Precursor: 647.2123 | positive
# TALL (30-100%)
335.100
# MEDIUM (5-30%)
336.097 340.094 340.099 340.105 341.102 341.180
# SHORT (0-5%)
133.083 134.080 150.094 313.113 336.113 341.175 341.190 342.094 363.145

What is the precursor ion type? [2M+Na]+. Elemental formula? C17H16N2O4. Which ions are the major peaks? 335.100 C17H16N2NaO4+. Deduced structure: CCOc1cccc(C(=O)Nc2ccc3c(c2)oc(=O)n3C)c1. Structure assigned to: 3-ethoxy-N-(3-methyl-2-oxo-2,3-dihydro-1,3-benzoxazol-6-yl)benzamide. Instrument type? Bruker timsTOF Pro 2. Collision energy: 40 eV. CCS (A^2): 256.1.
